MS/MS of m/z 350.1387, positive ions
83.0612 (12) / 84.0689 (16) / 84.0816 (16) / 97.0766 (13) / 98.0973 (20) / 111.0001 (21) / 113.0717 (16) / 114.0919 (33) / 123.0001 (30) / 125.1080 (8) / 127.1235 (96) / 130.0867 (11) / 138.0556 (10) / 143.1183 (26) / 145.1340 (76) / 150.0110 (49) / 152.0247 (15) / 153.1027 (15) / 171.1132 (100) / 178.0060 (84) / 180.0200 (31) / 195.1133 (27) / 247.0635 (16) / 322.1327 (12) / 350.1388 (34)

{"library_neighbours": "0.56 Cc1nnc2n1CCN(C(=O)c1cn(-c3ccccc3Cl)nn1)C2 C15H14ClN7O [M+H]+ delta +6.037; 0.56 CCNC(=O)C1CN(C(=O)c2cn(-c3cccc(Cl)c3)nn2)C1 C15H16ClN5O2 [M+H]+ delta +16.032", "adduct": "[M+H]+", "neutral_mass": "349.1306", "formula": "C16H20ClN5O2", "fragments": "180.0200 C10H2N3O+; 171.1132 C8H15N2O2+; 145.1340 C7H17N2O+; 143.1183 C7H15N2O+; 127.1235 C7H15N2+; 114.0919 C6H12NO+; 111.0001 C6H4Cl+; 98.0973 C6H12N+", "smiles": "CC(O)CN1CCN(C(=O)c2cnnn2-c2ccccc2Cl)CC1", "name": "1-{4-[1-(2-chlorophenyl)-1H-1,2,3-triazole-5-carbonyl]piperazin-1-yl}propan-2-ol", "instrument": "Bruker timsTOF Pro 2", "collision_energy": "stepped 20/40/60 eV", "ccs": "183.8"}
